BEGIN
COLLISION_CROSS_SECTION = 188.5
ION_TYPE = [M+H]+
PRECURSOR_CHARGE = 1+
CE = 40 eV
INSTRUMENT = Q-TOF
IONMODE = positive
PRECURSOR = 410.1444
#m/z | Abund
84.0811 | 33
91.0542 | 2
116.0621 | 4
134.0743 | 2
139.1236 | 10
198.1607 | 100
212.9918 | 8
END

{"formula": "C19H28BrN3O2", "smiles": "CN1CCCC(N2CCN(C(C)(CO)c3ccc(Br)cc3)CC2)C1=O"}
